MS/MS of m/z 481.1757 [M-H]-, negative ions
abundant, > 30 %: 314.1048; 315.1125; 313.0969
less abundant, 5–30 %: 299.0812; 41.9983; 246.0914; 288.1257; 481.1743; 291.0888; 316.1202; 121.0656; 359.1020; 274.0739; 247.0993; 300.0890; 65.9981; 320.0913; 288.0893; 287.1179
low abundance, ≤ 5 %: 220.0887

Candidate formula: C29H26N2O5. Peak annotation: 315.1125 C20H15N2O2-, 313.0969 C20H13N2O2-, 299.0812 C19H11N2O2-. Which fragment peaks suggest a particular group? 41.9983 = cyanate. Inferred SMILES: Cc1noc(-c2ccc(-c3ccc(C4(C(=O)O)CC4)cc3)cc2)c1NC(=O)OC(C)c1ccccc1. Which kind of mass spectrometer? Orbitrap ID-X, MSn scans merged into one pseudo-MS2. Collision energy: merged NCE 20/30/40/60.
